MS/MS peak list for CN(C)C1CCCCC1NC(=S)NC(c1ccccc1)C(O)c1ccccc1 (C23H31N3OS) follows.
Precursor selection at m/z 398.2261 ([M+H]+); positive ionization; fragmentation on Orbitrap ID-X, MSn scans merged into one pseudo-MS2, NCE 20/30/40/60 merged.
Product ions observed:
# peak_mz  Rel. Int.  Annotation
56.049  133  C3H6N+
58.065  119  C3H8N+
59.990  91  CH2NS+
71.990  69  C2H2NS+
77.017  95  CH5N2S+
79.054  136  C6H7+
81.070  293  C6H9+
98.096  329  C6H12N+
126.128  348  C8H16N+
143.154  62  C8H19N2+
147.026  80
157.079  999  C7H13N2S+
185.111  333  C9H17N2S+
335.157  497  C21H23N2S+
353.168  52  C21H25N2OS+
398.226  70  C23H32N3OS+
